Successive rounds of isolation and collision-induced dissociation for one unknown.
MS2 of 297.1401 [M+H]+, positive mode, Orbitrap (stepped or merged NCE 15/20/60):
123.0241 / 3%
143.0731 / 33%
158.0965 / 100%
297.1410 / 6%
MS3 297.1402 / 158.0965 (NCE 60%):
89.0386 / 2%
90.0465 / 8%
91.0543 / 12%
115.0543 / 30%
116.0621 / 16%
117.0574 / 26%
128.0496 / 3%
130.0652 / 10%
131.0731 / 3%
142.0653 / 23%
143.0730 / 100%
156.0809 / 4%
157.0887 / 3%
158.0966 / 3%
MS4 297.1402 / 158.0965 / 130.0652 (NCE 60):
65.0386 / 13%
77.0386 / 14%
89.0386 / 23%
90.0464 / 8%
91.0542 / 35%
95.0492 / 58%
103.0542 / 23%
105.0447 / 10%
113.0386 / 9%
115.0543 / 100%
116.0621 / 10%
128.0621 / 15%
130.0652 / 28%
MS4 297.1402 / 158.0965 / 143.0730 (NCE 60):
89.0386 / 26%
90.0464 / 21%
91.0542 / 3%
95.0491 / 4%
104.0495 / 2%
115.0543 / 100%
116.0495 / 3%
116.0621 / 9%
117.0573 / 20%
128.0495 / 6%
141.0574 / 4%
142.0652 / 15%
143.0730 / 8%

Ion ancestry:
C18H18FN2O+, minus C7H6FNO gives C11H12N+, minus C2H4 gives C9H8N+
C18H18FN2O+, minus C7H6FNO gives C11H12N+, minus CH3 gives C10H9N+
Formula	C18H17FN2O
Class	Indoles
Smiles	Cc1[nH]c2ccccc2c1CCNC(=O)c1ccccc1F
